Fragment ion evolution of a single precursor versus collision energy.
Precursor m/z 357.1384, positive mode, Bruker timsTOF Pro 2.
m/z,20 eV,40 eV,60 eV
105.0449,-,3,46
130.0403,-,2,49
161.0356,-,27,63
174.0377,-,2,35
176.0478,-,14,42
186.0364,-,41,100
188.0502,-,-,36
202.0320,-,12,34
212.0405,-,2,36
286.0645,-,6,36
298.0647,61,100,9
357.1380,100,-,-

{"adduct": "[M+H]+", "formula": "C18H20N4O2S", "smiles": "Cc1cc(-c2cc(C(=O)N3CCC(N)C3)c3c(C)noc3n2)c(C)s1"}
